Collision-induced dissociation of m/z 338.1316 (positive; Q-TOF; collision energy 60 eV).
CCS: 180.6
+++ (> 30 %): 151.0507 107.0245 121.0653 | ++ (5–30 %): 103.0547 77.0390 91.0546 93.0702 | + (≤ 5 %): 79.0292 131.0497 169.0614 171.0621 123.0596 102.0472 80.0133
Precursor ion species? [M+H]+
Which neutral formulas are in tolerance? C16H17F2N3O3 (+1.6 ppm), C13H24ClN3O3S (+4.8 ppm), C9H22F3N5OS2 (+7.5 ppm); 60 CHNOPSFCl formulas within 10 ppm
Molecular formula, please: C16H17F2N3O3
Annotate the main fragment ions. 151.0507 C7H7N2O2+, 121.0653 C8H9O+, 107.0245 C5H3N2O+, 103.0547 C8H7+, 77.0390 C6H5+
Sum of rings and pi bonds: 9
Which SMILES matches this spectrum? CC(NC(=O)c1cn2c(n1)COCC2)c1cccc(OC(F)F)c1
Assigned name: N-{1-[3-(difluoromethoxy)phenyl]ethyl}-5H,6H,8H-imidazo[2,1-c][1,4]oxazine-2-carboxamide
